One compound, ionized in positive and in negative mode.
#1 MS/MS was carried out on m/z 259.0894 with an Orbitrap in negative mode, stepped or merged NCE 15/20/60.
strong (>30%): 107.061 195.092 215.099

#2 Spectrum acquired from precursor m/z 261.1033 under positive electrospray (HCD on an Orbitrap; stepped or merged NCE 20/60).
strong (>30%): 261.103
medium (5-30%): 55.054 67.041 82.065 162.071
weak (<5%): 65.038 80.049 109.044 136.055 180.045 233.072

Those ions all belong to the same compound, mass 260.0967 from 259.0894 as [M-H]-; 260.0960 from 261.1033 as [M+H]+.
Q: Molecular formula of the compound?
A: C14H13FN2O2
Q: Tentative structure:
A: Cc1cc(F)c(C(=O)O)cc1-n1cnc(C2CC2)c1
